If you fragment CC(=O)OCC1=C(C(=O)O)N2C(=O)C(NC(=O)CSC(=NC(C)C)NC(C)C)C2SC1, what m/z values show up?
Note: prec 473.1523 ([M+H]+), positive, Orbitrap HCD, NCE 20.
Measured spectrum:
85.0759 | 16% C4H9N2+
127.1228 | 31% C7H15N2+
156.0112 | 23% C6H6NO2S+
159.0586 | 11% C6H11N2OS+
161.1106 | 17% C7H17N2S+
201.1055 | 100% C9H17N2OS+
275.1119 | 50%
473.1515 | 31% C19H29N4O6S2+
